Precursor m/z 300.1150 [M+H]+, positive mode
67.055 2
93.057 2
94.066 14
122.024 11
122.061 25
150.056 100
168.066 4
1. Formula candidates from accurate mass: C16H14FN3O2 (+2.4 ppm), C11H23ClNO4P (+8.0 ppm), C11H12F3N7 (-9.7 ppm); 32 CHNOPSFCl formulas within 10 ppm
2. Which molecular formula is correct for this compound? C16H14FN3O2
3. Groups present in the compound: benzene ring; aryl fluoride
4. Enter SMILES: Cc1ccc(-c2noc(-c3coc(C4CCC4)n3)n2)cc1F
5. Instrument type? Bruker timsTOF Pro 2
6. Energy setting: 40 eV
7. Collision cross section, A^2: 242.9
